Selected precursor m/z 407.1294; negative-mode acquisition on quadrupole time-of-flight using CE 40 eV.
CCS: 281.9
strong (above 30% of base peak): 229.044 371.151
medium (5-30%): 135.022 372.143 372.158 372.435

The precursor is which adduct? [M+Cl]-
Candidate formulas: C13H29ClN4O4S (+0.5 ppm), C19H21FN4O3 (+0.6 ppm), C16H28ClF3N2S (-3.7 ppm), C17H26FN2O4P (-3.8 ppm); 81 CHNOPSFCl formulas within 10 ppm
Identify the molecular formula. C19H21FN4O3
MS2 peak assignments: 372.158 C19H21FN4O3-; 371.151 C19H20FN4O3-
What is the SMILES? O=C(Nc1ccc(Oc2ccc(F)cc2)nc1)N1CCN2CCOCC2C1
